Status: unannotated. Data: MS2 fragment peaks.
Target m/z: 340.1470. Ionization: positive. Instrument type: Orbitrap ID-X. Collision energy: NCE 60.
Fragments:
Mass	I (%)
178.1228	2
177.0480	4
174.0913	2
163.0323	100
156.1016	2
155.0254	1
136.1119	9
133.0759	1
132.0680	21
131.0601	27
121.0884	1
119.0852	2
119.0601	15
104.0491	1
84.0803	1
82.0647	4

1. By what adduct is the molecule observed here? [M+H]+
2. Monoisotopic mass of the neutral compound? 339.1405
3. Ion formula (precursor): C19H22N3OS+
4. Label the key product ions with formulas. 163.0323 C8H7N2S+; 136.1119 C9H14N+; 132.0680 C8H8N2+; 131.0601 C8H7N2+; 119.0601 C7H7N2+
5. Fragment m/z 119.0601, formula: C7H7N2+
6. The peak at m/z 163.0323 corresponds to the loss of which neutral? C11H15NO
7. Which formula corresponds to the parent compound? C19H21N3OS
8. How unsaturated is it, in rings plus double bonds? 11
9. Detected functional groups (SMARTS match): amide; thioether; benzene ring; imidazole
10. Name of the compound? 2-[(1H-benzimidazol-2-ylmethyl)sulfanyl]-N-mesitylacetamide
11. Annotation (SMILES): Cc1cc(C)cc(C)c1NC(=O)CSCc1nc2ccccc2[nH]1
